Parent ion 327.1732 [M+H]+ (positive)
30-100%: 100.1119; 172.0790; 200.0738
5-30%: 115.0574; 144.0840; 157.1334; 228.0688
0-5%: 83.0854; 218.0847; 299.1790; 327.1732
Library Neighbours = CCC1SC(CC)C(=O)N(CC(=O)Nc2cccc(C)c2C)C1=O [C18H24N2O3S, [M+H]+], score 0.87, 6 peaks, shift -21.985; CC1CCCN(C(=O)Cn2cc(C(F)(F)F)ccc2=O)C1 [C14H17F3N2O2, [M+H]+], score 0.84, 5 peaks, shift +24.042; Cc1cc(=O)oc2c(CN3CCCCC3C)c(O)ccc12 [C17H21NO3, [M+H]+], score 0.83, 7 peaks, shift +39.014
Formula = C16H26N2O3S
Fragments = 228.0688 C10H14NO3S+, 200.0738 C9H14NO2S+, 172.0790 C8H14NOS+, 144.0840 C7H14NS+, 100.1119 C6H14N+
Smiles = C(=O)(CN1C(=O)C(CC)SC(CC)C1=O)NC1CCCCC1
Instrument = Orbitrap ID-X
Collision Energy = NCE 30%
